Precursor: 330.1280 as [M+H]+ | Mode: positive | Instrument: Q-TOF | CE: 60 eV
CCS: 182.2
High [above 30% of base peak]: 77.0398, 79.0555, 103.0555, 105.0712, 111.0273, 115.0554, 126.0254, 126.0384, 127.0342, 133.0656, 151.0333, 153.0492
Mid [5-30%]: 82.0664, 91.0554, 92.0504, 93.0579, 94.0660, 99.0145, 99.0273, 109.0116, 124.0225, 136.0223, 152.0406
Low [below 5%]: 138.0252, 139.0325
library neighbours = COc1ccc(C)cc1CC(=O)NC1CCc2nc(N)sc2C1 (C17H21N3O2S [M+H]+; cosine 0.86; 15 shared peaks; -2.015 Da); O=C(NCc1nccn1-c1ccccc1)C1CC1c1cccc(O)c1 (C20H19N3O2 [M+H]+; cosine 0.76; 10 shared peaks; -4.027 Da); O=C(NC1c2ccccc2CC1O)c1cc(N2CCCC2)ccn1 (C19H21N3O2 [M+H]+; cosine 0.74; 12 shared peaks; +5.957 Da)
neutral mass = 329.1198
formula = C17H19N3O2S
diagnostic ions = 77.0398 = phenyl
rdbe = 10
smiles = O1CCc2ccccc2C1C(=O)NC1CCc2nc(N)sc2C1
